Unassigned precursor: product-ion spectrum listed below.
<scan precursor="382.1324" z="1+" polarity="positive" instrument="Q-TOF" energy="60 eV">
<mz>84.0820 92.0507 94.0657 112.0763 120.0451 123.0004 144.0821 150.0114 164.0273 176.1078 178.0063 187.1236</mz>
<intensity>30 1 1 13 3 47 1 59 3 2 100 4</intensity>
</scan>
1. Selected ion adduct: [M+H]+
2. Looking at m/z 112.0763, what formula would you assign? C6H10NO+
3. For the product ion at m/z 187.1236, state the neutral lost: C9H6ClNO2
4. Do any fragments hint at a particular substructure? 84.0820 = tetrahydropyridinium (piperidine type)
5. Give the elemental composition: C21H20ClN3O2
6. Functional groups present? amide; benzene ring; indole; piperidine; aryl chloride
7. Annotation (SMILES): O=C(Nc1ccccc1)C1CCCN(C(=O)c2cc3cc(Cl)ccc3[nH]2)C1
